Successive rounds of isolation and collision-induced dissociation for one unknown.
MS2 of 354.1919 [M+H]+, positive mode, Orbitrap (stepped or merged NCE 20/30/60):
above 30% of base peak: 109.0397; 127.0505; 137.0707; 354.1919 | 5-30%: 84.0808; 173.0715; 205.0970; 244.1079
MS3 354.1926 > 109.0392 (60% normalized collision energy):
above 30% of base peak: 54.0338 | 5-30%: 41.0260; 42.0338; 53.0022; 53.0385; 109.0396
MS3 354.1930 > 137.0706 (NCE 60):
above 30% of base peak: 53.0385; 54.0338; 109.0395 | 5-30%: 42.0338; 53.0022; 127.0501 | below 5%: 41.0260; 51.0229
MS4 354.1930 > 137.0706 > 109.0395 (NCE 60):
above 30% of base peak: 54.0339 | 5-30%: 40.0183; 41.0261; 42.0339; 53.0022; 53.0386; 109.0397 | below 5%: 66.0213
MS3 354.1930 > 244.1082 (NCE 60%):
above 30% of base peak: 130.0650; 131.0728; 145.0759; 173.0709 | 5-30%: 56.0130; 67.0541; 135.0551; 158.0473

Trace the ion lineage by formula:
C19H24N5O2+ -(C14H19N3O)-> C5H5N2O+
C19H24N5O2+ -(C12H15N3O)-> C7H9N2O+ -(C2H4)-> C5H5N2O+
C19H24N5O2+ -(C6H10N2)-> C13H14N3O2+
{"formula": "C19H23N5O2", "smiles": "CCn1nc(C)cc1C(=O)N1CCC(n2c(=O)[nH]c3ccccc32)CC1"}
